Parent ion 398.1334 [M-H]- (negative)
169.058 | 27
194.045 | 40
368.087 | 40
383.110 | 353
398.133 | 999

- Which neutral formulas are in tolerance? C18H20F3N3O4 (+0.2 ppm), C16H25F3NO5P (-3.9 ppm), C11H17F4N9O3 (+4.1 ppm); 68 CHNOPSFCl formulas within 5 ppm
- Formula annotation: C18H20F3N3O4
- Annotated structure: COc1cc(NC(=O)Cn2nc(C(F)(F)F)c3c2CCC3)cc(OC)c1OC
- MS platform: Orbitrap ID-X
- Collision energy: NCE 20%
